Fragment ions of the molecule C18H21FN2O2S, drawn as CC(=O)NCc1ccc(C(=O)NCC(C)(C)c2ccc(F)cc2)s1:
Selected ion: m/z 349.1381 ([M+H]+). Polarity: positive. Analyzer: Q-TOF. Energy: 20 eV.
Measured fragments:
peak,m/z,Rel. Int.,label
1,290.101,100,C16H17FNOS+
2,278.101,67,C15H17FNOS+
3,349.138,31,C18H22FN2O2S+
4,128.017,12,
5,154.033,11,C7H8NOS+
6,182.027,7,C8H8NO2S+
7,292.100,7,
8,280.099,5,
9,140.017,3,
10,151.093,3,C10H12F+
11,110.990,2,C5H3OS+
Ion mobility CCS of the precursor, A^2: 182.2
